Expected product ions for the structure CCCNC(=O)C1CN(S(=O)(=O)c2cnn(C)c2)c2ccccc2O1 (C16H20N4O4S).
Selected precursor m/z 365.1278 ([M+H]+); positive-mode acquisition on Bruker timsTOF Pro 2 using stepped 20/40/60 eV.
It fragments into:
strong (>30%): 133.053 161.048 220.121 [C12H16N2O2+]
medium (5-30%): 105.058 [C7H7N+] 109.053 112.076 [C6H10NO+] 119.037 120.045 [C7H6NO+] 144.045 [C9H6NO+] 160.040 [C9H6NO2+]
weak (<5%): 104.050 [C7H6N+] 117.058 [C8H7N+]
Ion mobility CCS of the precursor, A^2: 178.9
